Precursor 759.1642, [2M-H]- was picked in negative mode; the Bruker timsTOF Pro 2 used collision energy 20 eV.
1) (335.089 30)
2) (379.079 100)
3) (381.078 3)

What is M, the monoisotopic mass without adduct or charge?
380.0864
Predicted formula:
C17H20N2O4S2
Give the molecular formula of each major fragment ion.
379.079 C17H19N2O4S2-
